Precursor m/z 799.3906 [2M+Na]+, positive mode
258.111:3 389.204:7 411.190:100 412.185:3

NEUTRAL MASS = 388.1998
FORMULA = C21H28N2O5
SMILES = O=C(O)CC1CN(C(=O)C2CCN(C(=O)CCc3ccccc3)CC2)CCO1
INSTRUMENT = Bruker timsTOF Pro 2
COLLISION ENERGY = 60 eV
